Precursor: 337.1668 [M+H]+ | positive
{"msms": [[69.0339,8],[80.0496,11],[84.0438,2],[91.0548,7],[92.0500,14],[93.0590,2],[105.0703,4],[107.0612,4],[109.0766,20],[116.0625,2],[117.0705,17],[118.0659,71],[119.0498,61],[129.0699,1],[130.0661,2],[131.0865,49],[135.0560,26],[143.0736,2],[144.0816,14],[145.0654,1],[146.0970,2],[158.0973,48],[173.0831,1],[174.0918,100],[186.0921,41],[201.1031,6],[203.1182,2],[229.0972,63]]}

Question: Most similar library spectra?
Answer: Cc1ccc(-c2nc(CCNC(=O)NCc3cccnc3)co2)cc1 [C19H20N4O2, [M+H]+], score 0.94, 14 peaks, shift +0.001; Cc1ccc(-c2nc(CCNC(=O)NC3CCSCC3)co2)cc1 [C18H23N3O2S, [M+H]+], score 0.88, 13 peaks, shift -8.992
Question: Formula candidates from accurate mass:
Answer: C19H20N4O2 (+2.7 ppm), C15H28O6S (-3.4 ppm), C13H22F2N4O4 (-4.1 ppm), C12H25FN6S2 (+8.7 ppm), C24H20N2 (-9.3 ppm); 43 CHNOPSFCl formulas within 10 ppm
Question: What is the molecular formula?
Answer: C19H20N4O2
Question: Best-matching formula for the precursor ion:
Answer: C19H21N4O2+
Question: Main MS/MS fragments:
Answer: 229.0972 C13H13N2O2+, 186.0921 C12H12NO+, 174.0918 C11H12NO+, 158.0973 C11H12N+, 135.0560 C7H7N2O+, 118.0659 C8H8N+, 109.0766 C6H9N2+, 92.0500 C6H6N+
Question: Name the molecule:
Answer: 3-{2-[2-(4-methylphenyl)-1,3-oxazol-4-yl]ethyl}-1-[(pyridin-4-yl)methyl]urea
Question: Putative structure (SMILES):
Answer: Cc1ccc(-c2nc(CCNC(=O)NCc3ccncc3)co2)cc1
Question: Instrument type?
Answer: Bruker timsTOF Pro 2
Question: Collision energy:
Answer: 40 eV
Question: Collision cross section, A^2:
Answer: 179.3
